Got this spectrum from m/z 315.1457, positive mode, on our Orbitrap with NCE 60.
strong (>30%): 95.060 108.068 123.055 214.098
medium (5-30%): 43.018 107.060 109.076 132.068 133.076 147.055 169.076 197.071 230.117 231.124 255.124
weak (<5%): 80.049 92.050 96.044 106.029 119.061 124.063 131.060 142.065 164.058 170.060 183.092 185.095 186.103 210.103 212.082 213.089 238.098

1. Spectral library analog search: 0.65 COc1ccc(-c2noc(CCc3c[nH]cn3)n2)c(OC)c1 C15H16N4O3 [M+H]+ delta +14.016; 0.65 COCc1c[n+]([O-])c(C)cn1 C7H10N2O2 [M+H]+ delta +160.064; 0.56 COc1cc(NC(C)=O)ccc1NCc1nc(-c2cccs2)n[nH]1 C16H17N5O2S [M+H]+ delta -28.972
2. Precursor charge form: [M+H]+
3. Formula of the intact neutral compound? C16H18N4O3
4. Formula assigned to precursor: C16H19N4O3+
5. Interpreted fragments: 231.124 C12H15N4O+, 214.098 C12H12N3O+, 197.071 C12H9N2O+, 147.055 C8H7N2O+, 123.055 C6H7N2O+, 109.076 C6H9N2+, 108.068 C6H8N2+, 95.060 C5H7N2+
6. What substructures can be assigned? amide, aniline nitrogen, benzene ring
7. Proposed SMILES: CC(=O)Nc1ccc(Oc2ccc(NC(C)=O)c(N)c2)cc1N
8. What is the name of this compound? N-{4-[4-(acetylamino)-3-aminophenoxy]-2-aminophenyl}acetamide
